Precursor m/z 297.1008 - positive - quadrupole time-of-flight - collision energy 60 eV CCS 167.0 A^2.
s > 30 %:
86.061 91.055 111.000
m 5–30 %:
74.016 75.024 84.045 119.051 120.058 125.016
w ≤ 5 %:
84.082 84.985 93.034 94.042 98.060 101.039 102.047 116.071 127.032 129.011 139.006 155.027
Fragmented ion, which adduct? [M+H]+. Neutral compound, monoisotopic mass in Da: 296.0928. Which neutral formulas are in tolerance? C7H17ClN8OS (+0.2 ppm), C13H9FN8 (+0.3 ppm), C14H17ClN2O3 (+2.5 ppm), C10H15F3N4OS (+5.6 ppm), C10H21N2O4PS (-8.2 ppm); 42 CHNOPSFCl formulas within 10 ppm. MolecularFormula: C14H17ClN2O3. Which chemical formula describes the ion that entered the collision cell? C14H18ClN2O3+. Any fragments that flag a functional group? 125.016 = chlorobenzyl. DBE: 7. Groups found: amide; benzene ring; aryl chloride. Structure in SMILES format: CNC(=O)C1CN(C(=O)C(C)Oc2ccccc2Cl)C1.
